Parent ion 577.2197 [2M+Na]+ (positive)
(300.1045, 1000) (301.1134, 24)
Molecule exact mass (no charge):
277.1150
What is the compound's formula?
C10H14F3N5O
MS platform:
Bruker timsTOF Pro 2
CE:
stepped 20/40/60 eV
Collision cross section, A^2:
220.0
